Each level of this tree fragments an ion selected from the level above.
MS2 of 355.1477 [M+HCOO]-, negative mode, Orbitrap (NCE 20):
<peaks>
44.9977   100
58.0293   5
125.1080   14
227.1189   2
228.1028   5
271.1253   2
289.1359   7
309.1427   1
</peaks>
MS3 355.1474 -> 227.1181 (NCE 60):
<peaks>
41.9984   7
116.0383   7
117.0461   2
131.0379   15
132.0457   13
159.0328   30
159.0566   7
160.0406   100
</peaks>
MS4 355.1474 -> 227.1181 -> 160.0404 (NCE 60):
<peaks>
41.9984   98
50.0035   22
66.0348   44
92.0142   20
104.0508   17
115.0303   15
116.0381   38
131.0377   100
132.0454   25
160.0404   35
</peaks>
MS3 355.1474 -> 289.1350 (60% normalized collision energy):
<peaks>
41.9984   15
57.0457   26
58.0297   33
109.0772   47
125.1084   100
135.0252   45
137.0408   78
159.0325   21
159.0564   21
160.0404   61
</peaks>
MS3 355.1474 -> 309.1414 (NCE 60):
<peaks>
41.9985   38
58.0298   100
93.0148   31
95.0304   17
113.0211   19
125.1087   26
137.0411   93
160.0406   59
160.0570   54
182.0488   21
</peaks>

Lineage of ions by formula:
C17H21F2N2O4- -(C3H6F2O3)-> C14H15N2O-
C17H21F2N2O4- -(CH3FO2)-> C16H18FN2O2-
C17H21F2N2O4- -(CH2O2)-> C16H19F2N2O2-
What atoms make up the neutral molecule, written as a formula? C16H20F2N2O2
Putative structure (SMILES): CC(=O)NC(CC(=O)NC1CCCC1)c1c(F)cccc1F
